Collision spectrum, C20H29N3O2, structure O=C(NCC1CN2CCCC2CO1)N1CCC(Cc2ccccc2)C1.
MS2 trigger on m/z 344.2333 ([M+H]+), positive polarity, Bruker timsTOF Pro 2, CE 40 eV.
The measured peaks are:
91.0547 6 C7H7+
98.0970 4 C6H12N+
114.0920 2 C6H12NO+
117.0705 5 C9H9+
122.0970 7 C8H12N+
138.0919 9 C8H12NO+
140.1076 8 C8H14NO+
143.0862 3 C11H11+
145.1019 11 C11H13+
162.1284 14 C11H16N+
183.1137 100 C9H15N2O2+
Collision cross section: 186.6
